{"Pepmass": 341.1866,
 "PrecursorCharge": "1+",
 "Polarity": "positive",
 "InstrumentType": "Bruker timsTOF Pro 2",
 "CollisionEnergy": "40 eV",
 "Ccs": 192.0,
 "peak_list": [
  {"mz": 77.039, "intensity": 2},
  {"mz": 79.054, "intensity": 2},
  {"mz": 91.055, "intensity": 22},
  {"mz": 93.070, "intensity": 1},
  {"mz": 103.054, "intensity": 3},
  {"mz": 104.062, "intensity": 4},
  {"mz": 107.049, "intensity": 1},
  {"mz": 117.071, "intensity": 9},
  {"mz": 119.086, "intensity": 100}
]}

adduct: [M+H]+
neutral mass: 340.1787
formula: C20H24N2O3
precursor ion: C20H25N2O3+
fragments: 119.086 C9H11+, 117.071 C9H9+, 104.062 C8H8+, 91.055 C7H7+
diagnostic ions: 91.055 = benzyl/tropylium
groups: amide, benzene ring
smiles: CCc1ccc(CN(C)C(=O)CNC(=O)COc2ccccc2)cc1
